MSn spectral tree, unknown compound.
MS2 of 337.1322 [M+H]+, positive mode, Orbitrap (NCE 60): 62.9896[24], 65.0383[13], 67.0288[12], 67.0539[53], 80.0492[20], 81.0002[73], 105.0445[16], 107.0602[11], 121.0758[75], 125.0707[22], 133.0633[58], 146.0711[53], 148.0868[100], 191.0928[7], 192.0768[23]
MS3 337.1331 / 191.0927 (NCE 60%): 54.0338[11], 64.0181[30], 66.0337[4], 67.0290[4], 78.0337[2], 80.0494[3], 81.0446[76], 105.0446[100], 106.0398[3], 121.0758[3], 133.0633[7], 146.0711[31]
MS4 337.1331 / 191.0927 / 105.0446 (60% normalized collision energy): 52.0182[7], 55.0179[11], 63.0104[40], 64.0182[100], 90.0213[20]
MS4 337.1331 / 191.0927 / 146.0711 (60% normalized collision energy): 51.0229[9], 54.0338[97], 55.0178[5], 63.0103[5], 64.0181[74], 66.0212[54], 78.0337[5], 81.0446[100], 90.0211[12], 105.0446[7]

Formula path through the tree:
C15H21N4O3S+, minus C6H10O2S gives C9H11N4O+, minus CH3NO gives C8H8N3+
Question: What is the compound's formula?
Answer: C15H20N4O3S
Question: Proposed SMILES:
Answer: Cc1cc(C(=O)NC(C)C2(S(C)(=O)=O)CC2)n2nc(C)cc2n1
